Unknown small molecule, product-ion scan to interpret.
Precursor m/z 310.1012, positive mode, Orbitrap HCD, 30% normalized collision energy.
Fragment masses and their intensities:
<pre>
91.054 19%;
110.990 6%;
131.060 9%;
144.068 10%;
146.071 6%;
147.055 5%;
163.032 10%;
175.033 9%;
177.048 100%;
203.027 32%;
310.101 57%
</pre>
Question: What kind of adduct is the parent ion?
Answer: [M+H]+
Question: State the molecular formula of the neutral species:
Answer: C17H15N3OS
Question: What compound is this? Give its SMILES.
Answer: N(Cc1ccccc1)C(=O)CSc1ncnc2ccccc12
